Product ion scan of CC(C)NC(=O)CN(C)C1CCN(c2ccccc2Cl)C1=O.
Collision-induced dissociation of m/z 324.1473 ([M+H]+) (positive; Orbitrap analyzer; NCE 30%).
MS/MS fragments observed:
70.0651 (46), 72.0807 (68), 140.0262 (38), 157.1336 (283), 209.0843 (199), 237.0791 (999)
